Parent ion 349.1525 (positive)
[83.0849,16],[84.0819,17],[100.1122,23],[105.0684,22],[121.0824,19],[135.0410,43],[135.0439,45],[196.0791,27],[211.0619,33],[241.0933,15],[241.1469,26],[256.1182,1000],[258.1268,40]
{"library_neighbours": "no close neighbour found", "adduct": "[M+Na]+", "neutral_mass": "326.1630", "candidate_formulas": "C19H22N2O3 (+0.7 ppm), C16H26ClF3O (+2.6 ppm), C14H31ClN2S2 (+4.8 ppm), C16H26N2O3S (-9.6 ppm); 41 CHNOPSFCl formulas within 10 ppm", "formula": "C19H22N2O3", "precursor_ion": "C19H22N2NaO3+", "smiles": "c1cc(COc2ccccc2)ccc1C(=O)N(C)CC(=O)N(C)C", "instrument": "Bruker timsTOF Pro 2", "collision_energy": "40 eV", "ccs": "196.8"}
